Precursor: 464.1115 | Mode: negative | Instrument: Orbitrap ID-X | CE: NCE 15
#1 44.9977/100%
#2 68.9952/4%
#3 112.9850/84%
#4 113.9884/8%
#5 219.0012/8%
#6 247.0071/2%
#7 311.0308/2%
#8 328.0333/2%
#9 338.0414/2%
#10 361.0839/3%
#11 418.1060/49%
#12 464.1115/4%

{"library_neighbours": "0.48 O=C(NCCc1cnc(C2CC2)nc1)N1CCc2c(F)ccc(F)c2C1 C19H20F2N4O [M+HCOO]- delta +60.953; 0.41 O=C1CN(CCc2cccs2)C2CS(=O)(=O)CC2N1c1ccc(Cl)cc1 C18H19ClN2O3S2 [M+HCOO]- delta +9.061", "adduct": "[M+HCOO]-", "neutral_mass": "419.1149", "formula": "C22H18ClN5O2", "smiles": "CNC(=O)c1ccc(-c2cnc3cnc(C(=O)N(C)c4ccc(Cl)cc4)cn23)cc1"}
